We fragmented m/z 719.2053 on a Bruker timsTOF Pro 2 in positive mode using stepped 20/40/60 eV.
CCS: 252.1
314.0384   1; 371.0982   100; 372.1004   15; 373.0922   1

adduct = [2M+Na]+
formula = C16H20N4OS2
precursor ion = C32H40N8NaO2S4+
